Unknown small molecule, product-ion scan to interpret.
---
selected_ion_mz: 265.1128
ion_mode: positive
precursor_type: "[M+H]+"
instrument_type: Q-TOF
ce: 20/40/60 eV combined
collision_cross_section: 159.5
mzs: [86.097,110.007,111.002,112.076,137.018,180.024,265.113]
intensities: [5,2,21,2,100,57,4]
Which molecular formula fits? C12H16N4OS. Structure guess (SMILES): CCN(C(=O)NCc1cn2ccsc2n1)C1CC1.
